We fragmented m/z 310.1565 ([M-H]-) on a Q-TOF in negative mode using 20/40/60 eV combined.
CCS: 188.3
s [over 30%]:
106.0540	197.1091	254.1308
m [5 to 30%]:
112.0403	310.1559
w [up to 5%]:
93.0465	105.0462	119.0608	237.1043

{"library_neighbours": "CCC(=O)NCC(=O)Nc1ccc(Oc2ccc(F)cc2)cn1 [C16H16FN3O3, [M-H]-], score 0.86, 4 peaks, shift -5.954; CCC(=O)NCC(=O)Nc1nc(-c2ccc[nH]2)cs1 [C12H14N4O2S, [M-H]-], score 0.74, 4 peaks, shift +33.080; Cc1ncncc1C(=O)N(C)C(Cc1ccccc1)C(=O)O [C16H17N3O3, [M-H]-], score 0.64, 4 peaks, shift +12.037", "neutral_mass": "311.1634", "candidate_formulas": "C18H21N3O2 (+1.3 ppm), C17H26ClNO2 (-4.6 ppm), C10H26ClN7S (-6.8 ppm), C13H27FNO4P (-7.7 ppm), C16H20F3N3 (+9.1 ppm); 26 CHNOPSFCl formulas within 10 ppm", "formula": "C18H21N3O2", "fragments": "254.1308 C15H16N3O-, 197.1091 C13H13N2-, 106.0540 C6H6N2-", "groups": "amide; benzene ring; pyridine", "smiles": "CCC(=O)NCC(=O)Nc1cc(CCc2ccccc2)ccn1"}
